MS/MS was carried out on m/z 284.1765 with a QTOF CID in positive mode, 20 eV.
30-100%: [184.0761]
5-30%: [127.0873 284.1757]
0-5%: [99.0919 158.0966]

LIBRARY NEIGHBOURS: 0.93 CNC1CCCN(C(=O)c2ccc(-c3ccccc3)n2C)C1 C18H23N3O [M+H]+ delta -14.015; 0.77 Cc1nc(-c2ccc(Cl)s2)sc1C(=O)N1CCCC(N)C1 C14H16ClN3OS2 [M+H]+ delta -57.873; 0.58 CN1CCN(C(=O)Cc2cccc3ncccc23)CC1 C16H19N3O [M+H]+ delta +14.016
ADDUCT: [M+H]+
FORMULA: C17H21N3O
FRAGMENTS: 184.0761 C12H10NO+; 158.0966 C11H12N+; 127.0873 C6H11N2O+
RDBE: 9
SMILES: Cn1c(C(=O)N2CCCC(N)C2)ccc1-c1ccccc1
NAME: 1-(1-methyl-5-phenyl-1H-pyrrole-2-carbonyl)piperidin-3-amine
